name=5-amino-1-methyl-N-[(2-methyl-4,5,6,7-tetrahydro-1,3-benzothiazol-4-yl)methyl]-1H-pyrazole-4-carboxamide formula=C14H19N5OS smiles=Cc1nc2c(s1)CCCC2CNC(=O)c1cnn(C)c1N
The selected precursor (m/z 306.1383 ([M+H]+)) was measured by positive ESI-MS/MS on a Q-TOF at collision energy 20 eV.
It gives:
over 30%: m/z 124.0512,183.0957,209.0750,306.1390
5 to 30%: m/z 98.0718,166.0692
up to 5%: m/z 185.0917,211.0727,288.1290
Ion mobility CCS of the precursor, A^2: 171.4
